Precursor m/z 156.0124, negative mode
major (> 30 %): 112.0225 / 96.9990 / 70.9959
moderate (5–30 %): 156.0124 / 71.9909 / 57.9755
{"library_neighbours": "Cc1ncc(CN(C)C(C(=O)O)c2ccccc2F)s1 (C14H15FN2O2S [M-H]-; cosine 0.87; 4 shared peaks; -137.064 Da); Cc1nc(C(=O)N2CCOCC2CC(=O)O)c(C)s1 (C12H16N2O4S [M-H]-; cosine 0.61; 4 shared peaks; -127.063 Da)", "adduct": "[M-H]-", "neutral_mass": "157.0197", "formula": "C6H7NO2S", "fragments": "112.0225 C5H6NS-, 96.9990 C4H3NS-", "groups": "carboxylic acid", "smiles": "Cc1nsc(C)c1C(=O)O", "instrument": "Orbitrap ID-X, MSn scans merged into one pseudo-MS2", "collision_energy": "merged NCE 15/20/40/60"}
